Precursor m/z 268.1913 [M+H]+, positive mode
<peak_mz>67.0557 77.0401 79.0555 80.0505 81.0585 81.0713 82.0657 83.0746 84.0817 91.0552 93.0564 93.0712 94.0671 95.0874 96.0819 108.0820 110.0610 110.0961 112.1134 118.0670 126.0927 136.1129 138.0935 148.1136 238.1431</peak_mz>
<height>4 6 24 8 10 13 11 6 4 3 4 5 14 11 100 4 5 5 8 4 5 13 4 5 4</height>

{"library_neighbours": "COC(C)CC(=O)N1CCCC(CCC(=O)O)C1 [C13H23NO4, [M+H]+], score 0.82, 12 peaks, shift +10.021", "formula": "C15H25NO3", "precursor_ion": "C15H26NO3+", "fragments": "136.1129 C9H14N+; 96.0819 C6H10N+; 95.0874 C7H11+; 94.0671 C6H8N+; 82.0657 C5H8N+; 81.0713 C6H9+; 81.0585 C5H7N+; 79.0555 C6H7+", "groups": "carboxylic acid; amide; piperidine", "smiles": "CCC1(C(=O)N2CCCC(CCC(=O)O)C2)CCC1", "instrument": "Bruker timsTOF Pro 2", "collision_energy": "60 eV", "ccs": "160.9"}
